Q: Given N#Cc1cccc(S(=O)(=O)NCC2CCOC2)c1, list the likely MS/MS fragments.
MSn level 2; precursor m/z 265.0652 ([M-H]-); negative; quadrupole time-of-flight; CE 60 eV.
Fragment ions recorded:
strong (>30%): 102.036 [C7H4N-] 117.046
medium (5-30%): 64.971 [HO2S-] 89.028 63.963 [O2S-] 118.029 120.999 [C6H3NS-] 90.036 88.019
weak (<5%): 77.965 [NO2S-] 91.019 165.998 [C7H4NO2S-]
